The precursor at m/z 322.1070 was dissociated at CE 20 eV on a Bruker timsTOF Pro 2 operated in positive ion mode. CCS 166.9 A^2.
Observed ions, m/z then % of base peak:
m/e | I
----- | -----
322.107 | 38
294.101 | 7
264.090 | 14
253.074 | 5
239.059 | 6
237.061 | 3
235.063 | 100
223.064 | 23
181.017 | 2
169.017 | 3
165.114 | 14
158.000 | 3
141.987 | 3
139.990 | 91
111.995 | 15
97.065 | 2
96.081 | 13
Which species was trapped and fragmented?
[M+H]+
Formula:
C14H16ClN5O2
Propose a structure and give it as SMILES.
O=C(c1ccc(Cl)cn1)N1CCCC(O)(Cn2ccnn2)C1
